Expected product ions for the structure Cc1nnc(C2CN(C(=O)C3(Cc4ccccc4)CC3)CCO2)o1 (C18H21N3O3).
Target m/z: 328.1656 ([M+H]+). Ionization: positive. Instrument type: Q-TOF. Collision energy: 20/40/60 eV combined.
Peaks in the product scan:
#1 91.0550 = 96
#2 103.0551 = 11
#3 115.0551 = 10
#4 116.0627 = 16
#5 117.0704 = 12
#6 129.0708 = 15
#7 131.0866 = 77
#8 159.0816 = 100
#9 170.0936 = 8
#10 328.1664 = 16
